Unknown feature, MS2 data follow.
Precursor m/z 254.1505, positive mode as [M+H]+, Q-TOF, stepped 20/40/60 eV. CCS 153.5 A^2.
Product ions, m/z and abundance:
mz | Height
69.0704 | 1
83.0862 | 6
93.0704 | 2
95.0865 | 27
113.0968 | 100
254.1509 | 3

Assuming [M+H]+, subtracting the adduct gives 254.1505 - 1.0073 = 253.1432 Da for the neutral.
9 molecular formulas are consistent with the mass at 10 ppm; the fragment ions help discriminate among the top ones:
C9H20FN3O4 -2.2 ppm, 79%
C12H19N3O3 +2.3 ppm, 100%
C10H24NO4P -4.2 ppm, 79%
C7H20ClN7O +5.7 ppm, 79%
In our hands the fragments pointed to C12H19N3O3: +2.3 ppm, RDBE 5.
Identify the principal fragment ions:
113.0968 C7H13O+, loss of C5H7N3O2
95.0865 C7H11+, loss of C5H9N3O3
83.0862 C6H11+, loss of C6H9N3O3
Fragments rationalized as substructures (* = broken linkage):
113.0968 *C1(CC)CCOCC1
Compound: CCC1(C(=O)NCc2nc(C)no2)CCOCC1; Formula: C12H19N3O3
